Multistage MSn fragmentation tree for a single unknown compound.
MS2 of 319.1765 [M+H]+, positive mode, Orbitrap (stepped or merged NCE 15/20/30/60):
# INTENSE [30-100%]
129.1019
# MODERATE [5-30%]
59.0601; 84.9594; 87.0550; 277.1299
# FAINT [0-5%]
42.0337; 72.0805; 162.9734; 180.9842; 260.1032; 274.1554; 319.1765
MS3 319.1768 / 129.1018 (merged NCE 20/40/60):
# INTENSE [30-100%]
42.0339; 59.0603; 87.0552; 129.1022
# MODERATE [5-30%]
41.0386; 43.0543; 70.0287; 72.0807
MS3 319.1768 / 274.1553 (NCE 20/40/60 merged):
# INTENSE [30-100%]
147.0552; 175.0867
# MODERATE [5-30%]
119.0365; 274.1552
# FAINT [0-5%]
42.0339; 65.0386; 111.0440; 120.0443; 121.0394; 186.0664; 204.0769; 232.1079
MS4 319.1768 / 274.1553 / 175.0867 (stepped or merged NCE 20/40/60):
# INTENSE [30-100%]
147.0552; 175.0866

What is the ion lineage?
C16H23N4O3+, minus C10H10N2O2 gives C6H13N2O+
C16H23N4O3+, minus CH3NO gives C15H20N3O2+, minus C5H9NO gives C10H11N2O+
Predicted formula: C16H22N4O3
Tentative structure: CCOc1ccc(-c2noc(CN(CC(N)=O)C(C)C)n2)cc1
